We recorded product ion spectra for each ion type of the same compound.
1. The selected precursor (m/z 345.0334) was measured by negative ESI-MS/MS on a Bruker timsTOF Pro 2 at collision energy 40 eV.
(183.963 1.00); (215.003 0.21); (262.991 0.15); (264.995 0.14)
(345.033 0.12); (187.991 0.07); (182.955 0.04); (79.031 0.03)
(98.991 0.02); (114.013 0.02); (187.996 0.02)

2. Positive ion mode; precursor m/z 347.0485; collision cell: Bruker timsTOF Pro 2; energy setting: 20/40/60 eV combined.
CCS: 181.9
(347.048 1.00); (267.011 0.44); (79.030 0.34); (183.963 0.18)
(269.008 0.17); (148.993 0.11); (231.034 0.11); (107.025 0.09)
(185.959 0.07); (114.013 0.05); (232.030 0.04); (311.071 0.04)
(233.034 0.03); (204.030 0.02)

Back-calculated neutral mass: 346.0407 from 345.0334 as [M-H]-; 346.0412 from 347.0485 as [M+H]+.
1. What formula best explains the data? C14H11ClN6OS
2. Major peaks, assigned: from the [M-H]- precursor, 264.995 C10H6ClN4OS-; 215.003 C9H3N4OS-; 183.963 C7H3ClNOS-
3. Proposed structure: Cn1cnnc1Sc1ccc(NC(=O)c2cnccn2)cc1Cl
4. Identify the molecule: N-{3-chloro-4-[(4-methyl-4H-1,2,4-triazol-3-yl)sulfanyl]phenyl}pyrazine-2-carboxamide
